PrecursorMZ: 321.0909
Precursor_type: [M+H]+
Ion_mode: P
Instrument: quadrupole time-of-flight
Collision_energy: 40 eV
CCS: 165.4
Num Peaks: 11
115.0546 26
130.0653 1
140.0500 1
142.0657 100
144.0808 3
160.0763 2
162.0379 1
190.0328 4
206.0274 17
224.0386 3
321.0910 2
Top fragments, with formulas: 206.0274 C10H8NO2S+; 190.0328 C10H8NOS+; 142.0657 C10H8N+
Which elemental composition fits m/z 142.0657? C10H8N+
Give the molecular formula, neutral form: C15H16N2O4S
What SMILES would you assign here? Cc1cnc2c(S(=O)(=O)N3CCC(C(=O)O)C3)cccc2c1
